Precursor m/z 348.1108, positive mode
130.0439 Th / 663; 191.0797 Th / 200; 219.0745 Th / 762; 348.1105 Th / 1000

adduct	[M+H]+
formula	C13H16F3N5OS
precursor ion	C13H17F3N5OS+
fragments	219.0745 C9H10F3N2O+; 191.0797 C8H10F3N2+
rdbe	7
smiles	CCc1nnc(NC(=O)Cc2c(C)nn(CC(F)(F)F)c2C)s1
name	2-[3,5-dimethyl-1-(2,2,2-trifluoroethyl)-1H-pyrazol-4-yl]-N-(5-ethyl-1,3,4-thiadiazol-2-yl)acetamide
instrument	Bruker timsTOF Pro 2
collision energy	20 eV
ccs	177.8
